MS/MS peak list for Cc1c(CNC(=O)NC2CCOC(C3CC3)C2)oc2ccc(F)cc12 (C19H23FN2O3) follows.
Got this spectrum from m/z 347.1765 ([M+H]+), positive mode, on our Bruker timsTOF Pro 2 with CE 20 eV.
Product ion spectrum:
#,m/e,height,label
1,74.061,0.55,C3H8NO+
2,79.055,0.87,C6H7+
3,81.070,0.34,C6H9+
4,107.086,1.00,C8H11+
5,125.096,0.56,C8H13O+
6,163.056,0.39,C10H8FO+
7,223.088,0.36,C11H12FN2O2+
8,347.177,0.56,C19H24FN2O3+
